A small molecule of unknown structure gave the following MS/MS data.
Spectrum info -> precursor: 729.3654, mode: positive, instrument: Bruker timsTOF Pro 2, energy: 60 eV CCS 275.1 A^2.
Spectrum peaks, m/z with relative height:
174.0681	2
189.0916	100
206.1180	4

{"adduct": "[2M+H]+", "neutral_mass": "364.1787", "precursor_ion": "C44H49N4O6+", "formula": "C22H24N2O3", "groups": "urea, benzene ring", "smiles": "O=C(NC1Cc2ccccc2C1)NC(c1ccc2c(c1)OCCO2)C1CC1"}
